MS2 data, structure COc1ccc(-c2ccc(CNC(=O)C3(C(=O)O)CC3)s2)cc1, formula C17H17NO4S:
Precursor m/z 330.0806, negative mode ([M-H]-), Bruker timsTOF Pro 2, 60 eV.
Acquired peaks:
93.0354;0.08
107.9910;0.02
117.0350;0.26
118.0302;0.03
135.9990;0.07
141.0345;0.23
143.0486;0.05
146.0183;0.06
168.0451;0.16
170.0606;0.15
174.0148;0.47
175.0220;0.50
189.0380;0.03
200.0172;0.22
201.0261;0.37
202.0333;1.00
